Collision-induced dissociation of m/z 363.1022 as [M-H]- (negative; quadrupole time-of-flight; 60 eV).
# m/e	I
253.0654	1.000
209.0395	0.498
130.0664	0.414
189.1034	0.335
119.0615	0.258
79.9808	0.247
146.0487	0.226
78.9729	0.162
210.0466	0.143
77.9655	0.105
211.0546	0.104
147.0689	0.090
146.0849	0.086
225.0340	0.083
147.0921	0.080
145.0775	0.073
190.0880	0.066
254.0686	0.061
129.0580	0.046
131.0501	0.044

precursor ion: C17H19N2O5S-
fragments: 253.0654 C11H13N2O3S-, 225.0340 C9H9N2O3S-, 211.0546 C9H11N2O2S-, 147.0689 C9H9NO-, 130.0664 C9H8N-, 79.9808 H2NO2S-, 78.9729 HNO2S-, 77.9655 NO2S-
formula: C17H20N2O5S
smiles: CC(=O)N1CCCc2cc(S(=O)(=O)NC3C=CC(C(=O)O)C3)ccc21
